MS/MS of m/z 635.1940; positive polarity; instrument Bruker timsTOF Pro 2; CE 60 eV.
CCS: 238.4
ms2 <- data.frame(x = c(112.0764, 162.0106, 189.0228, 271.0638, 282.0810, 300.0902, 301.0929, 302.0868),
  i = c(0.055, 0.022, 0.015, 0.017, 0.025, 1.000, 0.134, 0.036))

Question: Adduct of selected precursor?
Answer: [2M+H]+
Question: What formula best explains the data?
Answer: C16H16ClN3O2
Question: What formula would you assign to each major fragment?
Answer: 300.0902 C16H15ClN3O+; 112.0764 C6H10NO+
Question: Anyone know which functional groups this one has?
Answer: amide; lactam; benzene ring; pyridine; aryl chloride
Question: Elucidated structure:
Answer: O=C1CCCC(CNC(=O)c2ccc3ccc(Cl)cc3n2)N1
